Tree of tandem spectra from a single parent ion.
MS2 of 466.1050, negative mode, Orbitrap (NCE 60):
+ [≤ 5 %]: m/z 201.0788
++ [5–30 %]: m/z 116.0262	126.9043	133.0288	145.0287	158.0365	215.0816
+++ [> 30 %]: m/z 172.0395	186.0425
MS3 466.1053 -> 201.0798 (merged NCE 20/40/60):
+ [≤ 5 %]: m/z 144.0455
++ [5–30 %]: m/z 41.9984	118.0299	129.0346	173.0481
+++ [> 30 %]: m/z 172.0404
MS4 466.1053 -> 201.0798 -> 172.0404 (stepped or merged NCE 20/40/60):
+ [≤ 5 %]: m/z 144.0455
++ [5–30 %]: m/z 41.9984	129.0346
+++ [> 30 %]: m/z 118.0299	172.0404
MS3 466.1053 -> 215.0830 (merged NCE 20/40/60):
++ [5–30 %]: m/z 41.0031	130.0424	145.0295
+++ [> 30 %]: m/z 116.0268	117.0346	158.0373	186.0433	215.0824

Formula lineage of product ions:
C21H19F3N3O4S- -(C9H8F3NO2S)-> C12H11N2O2-
Question: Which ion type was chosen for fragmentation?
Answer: [M-H]-
Question: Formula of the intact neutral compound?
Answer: C21H20F3N3O4S
Question: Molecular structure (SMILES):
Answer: CCOc1ccc(-c2ccc(=O)n(CCNS(=O)(=O)c3ccccc3C(F)(F)F)n2)cc1
